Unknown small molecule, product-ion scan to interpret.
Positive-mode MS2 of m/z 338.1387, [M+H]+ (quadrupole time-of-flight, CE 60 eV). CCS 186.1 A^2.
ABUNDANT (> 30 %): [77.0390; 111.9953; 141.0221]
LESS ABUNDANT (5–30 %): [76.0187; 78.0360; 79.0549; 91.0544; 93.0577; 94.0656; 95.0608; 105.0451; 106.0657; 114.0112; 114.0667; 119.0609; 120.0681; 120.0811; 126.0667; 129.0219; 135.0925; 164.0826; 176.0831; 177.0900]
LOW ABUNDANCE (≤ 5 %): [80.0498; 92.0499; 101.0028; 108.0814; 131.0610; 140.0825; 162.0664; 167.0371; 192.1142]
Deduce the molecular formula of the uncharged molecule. C15H20ClN5O2
Identify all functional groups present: alcohol, aniline nitrogen, pyridine, aryl chloride
Please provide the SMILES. Cn1nc(C2CC(O)C(CNc3ccc(Cl)cn3)C2)n(C)c1=O
